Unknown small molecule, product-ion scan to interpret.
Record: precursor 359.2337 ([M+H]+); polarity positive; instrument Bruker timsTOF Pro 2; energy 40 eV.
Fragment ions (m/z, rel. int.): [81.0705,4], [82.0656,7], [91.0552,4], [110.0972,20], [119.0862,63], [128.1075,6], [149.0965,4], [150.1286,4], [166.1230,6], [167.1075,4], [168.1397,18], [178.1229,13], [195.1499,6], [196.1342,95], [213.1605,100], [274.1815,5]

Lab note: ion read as [M+H]+, so M = 359.2337 - 1.0073 = 358.2264 Da.
Accurate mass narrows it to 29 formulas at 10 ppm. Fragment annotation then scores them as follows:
C14H30N8OS +0.3 ppm, 100%
C21H30N2O3 +2.2 ppm, 100%
C16H31ClN6O +4.6 ppm, 100%
C15H31N6O2P +5.1 ppm, 100%
Equal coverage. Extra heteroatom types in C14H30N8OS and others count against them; C21H30N2O3 stands (+2.2 ppm, RDBE 8).
My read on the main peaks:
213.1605 C11H21N2O2+, loss of C10H10O
196.1342 C11H18NO2+, loss of C10H13NO
168.1397 C10H18NO+, loss of C11H13NO2
119.0862 C9H11+, loss of C12H20N2O3
110.0972 C7H12N+, loss of C14H19NO3
Matched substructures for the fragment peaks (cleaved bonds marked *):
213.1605 *N1CCC(CC2OCCC2C(N)=O)CC1
168.1397 *C1CCOC1CC1CCN(*)CC1
119.0862 *Cc1cccc(CC)c1
Formula C21H30N2O3 - structure CCc1cccc(CC(=O)N2CCC(CC3OCCC3C(N)=O)CC2)c1.
